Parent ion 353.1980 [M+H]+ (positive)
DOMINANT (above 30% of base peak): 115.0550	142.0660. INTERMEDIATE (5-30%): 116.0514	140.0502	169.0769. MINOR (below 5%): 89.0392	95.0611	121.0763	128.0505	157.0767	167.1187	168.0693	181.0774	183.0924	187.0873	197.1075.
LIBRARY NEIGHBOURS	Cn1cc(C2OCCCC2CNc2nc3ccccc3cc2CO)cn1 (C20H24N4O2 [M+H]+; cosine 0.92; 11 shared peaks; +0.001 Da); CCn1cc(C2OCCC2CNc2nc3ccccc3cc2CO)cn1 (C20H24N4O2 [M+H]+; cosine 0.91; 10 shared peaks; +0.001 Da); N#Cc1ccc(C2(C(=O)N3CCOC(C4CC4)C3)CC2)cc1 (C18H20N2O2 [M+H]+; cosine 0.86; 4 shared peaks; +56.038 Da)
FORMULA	C20H24N4O2
GROUPS	alcohol, benzene ring, pyridine, pyrazole
NAME	[2-({[(2R,3S)-2-(1-methyl-1H-pyrazol-5-yl)oxan-3-yl]methyl}amino)quinolin-3-yl]methanol
SMILES	C(Nc1nc2ccccc2cc1CO)C1CCCOC1c1ccnn1C
INSTRUMENT	Bruker timsTOF Pro 2
COLLISION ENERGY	60 eV
CCS	180.2
